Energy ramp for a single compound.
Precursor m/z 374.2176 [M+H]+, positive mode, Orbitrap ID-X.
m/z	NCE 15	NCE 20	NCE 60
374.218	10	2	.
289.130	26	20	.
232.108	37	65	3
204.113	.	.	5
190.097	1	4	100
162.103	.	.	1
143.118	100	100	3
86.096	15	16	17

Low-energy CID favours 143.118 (C7H15N2O+), whereas high-energy CID favours 190.097 (C10H12N3O+).
- Provide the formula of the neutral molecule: C19H27N5O3
- SMILES: Cc1nn(C)c2[nH]c(=O)c(CCC(=O)NCC(=O)N3CCCCC3)c(C)c12
